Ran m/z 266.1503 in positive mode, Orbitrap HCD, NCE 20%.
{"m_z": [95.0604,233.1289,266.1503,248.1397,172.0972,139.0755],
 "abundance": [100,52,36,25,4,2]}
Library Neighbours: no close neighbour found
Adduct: [M+H]+
Neutral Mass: 265.1426
Formula: C13H19N3O3
Fragments: 248.1397 C13H18N3O2+, 233.1289 C13H17N2O2+, 172.0972 C8H14NO3+, 95.0604 C5H7N2+
Neutral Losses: H2O (water) to 248.1397
Rdbe: 6
Class: Pyridines and derivatives
Smiles: O=C(CCCCCCC(=O)Nc1cccnc1)NO
Name: pyroxamide
